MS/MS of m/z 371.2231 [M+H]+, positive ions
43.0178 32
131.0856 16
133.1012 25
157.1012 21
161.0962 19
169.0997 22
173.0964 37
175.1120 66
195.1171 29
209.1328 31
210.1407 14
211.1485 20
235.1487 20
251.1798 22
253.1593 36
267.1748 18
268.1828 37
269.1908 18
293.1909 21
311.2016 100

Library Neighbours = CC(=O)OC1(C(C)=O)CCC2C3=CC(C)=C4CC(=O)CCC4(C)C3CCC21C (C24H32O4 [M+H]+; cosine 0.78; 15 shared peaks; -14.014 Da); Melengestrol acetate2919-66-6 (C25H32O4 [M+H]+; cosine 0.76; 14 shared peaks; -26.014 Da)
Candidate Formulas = C18H33F3O2S (+1.3 ppm), C21H35FS2 (-1.6 ppm), C11H25F3N10O (-1.8 ppm), C15H32ClFN4O3 (+3.0 ppm), C23H30O4 (+3.8 ppm); 25 CHNOPSFCl formulas within 5 ppm
Formula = C23H30O4
Instrument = Orbitrap ID-X
Collision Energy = merged NCE 20/30/60
